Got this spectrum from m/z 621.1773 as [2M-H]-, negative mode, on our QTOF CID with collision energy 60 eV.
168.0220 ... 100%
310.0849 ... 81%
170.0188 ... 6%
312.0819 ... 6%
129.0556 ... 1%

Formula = C15H18ClNO4
Name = 4-{[(3-chloro-2-methylphenyl)formamido]methyl}oxane-4-carboxylic acid
Smiles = Cc1c(Cl)cccc1C(=O)NCC1(C(=O)O)CCOCC1
